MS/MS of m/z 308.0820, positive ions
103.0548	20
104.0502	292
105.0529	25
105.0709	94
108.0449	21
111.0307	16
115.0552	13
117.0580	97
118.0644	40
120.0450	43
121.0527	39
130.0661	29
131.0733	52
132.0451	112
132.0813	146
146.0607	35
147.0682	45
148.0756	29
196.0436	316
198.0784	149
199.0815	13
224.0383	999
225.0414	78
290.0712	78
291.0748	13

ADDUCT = [M+H]+
FORMULA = C12H13N5O3S
FRAGMENTS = 224.0383 C10H10NO3S+, 198.0784 C10H8N5+, 196.0436 C9H10NO2S+, 132.0813 C9H10N+, 104.0502 C7H6N+
SMILES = O=C(Nc1nnc[nH]1)c1cccc(N2CCCS2(=O)=O)c1
INSTRUMENT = Bruker timsTOF Pro 2
COLLISION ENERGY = 40 eV
CCS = 171.7
